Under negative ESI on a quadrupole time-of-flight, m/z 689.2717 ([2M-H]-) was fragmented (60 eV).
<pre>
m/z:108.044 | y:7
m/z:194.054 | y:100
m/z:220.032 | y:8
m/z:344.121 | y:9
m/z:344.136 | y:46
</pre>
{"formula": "C17H17F2N5O", "precursor_ion": "C34H33F4N10O2-", "smiles": "c1ccc(F)c(-c2cc(NC(=O)Cc3c(C)nn(C)c3C)n[nH]2)c1F"}
